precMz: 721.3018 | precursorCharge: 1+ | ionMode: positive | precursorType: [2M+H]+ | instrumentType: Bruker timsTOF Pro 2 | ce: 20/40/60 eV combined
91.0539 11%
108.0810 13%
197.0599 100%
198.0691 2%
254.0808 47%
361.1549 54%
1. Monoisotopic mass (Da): 360.1474
2. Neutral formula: C22H20N2O3
3. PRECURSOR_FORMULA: C44H41N4O6+
4. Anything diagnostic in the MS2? 91.0539 = benzyl/tropylium
5. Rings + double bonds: 14
6. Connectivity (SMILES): O=C(NCC(=O)NCc1ccccc1)c1ccc(Oc2ccccc2)cc1
